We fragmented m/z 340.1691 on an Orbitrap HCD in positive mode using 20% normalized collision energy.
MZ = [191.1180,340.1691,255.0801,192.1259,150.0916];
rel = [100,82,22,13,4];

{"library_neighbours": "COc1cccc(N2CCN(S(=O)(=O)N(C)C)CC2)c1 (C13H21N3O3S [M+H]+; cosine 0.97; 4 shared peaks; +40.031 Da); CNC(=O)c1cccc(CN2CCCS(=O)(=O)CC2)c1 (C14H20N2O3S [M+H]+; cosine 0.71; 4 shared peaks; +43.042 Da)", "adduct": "[M+H]+", "candidate_formulas": "C16H25N3O3S (+0.5 ppm), C24H21NO (-1.4 ppm), C16H23ClFN5 (-2.3 ppm), C17H18FN7 (+3.1 ppm); 21 CHNOPSFCl formulas within 5 ppm", "formula": "C16H25N3O3S", "precursor_ion": "C16H26N3O3S+", "fragments": "255.0801 C11H15N2O3S+; 192.1259 C11H16N2O+; 191.1180 C11H15N2O+", "smiles": "COc1ccccc1N1CCN(S(=O)(=O)N2CCC(C)C2)CC1"}
